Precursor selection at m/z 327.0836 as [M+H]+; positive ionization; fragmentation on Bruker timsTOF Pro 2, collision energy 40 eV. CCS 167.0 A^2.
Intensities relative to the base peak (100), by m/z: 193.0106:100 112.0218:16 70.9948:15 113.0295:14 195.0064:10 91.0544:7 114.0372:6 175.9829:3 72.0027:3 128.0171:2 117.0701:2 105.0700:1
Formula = C14H18N2O3S2
Smiles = Cc1nc(C)c(S(=O)(=O)NC(CO)Cc2ccccc2)s1
